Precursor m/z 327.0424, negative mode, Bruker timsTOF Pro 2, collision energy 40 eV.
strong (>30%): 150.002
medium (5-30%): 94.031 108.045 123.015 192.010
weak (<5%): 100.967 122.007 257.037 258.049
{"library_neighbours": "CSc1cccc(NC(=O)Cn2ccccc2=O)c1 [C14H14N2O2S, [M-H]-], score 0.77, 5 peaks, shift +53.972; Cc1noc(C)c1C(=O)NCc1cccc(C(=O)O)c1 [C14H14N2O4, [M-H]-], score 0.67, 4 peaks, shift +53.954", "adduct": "[M-H]-", "neutral_mass": "328.0493", "candidate_formulas": "C14H11F3N2O2S (+1.0 ppm), C13H13ClF4O3 (+2.3 ppm), C14H6F2N6O2 (-7.2 ppm), C16H18ClFS2 (-7.8 ppm), C14H17ClN2OS2 (+7.9 ppm); 105 CHNOPSFCl formulas within 10 ppm", "formula": "C14H11F3N2O2S", "groups": "amide; thioether; benzene ring; pyridine; trifluoromethyl", "smiles": "O=C(Cn1ccccc1=O)Nc1ccc(SC(F)(F)F)cc1"}
